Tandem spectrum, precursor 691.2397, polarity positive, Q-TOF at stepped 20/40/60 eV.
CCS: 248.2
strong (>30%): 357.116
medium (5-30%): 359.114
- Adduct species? [2M+Na]+
- Candidate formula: C16H19FN4OS
- Deduce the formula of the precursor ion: C32H38F2N8NaO2S2+
